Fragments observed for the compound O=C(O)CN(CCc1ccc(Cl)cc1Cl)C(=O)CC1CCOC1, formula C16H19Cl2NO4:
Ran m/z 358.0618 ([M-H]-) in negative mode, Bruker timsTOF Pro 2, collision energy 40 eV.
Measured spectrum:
74.0239,100 C2H4NO2-
83.0488,2 C5H7O-
98.0598,3 C5H8NO-
112.0400,4 C5H6NO2-
112.0757,38 C6H10NO-
124.0766,8 C7H10NO-
140.0718,39 C7H10NO2-
142.0871,28 C7H12NO2-
158.9773,22 C7H5Cl2-
186.0701,7 C9H13ClNO-
186.0773,25 C8H12NO4-
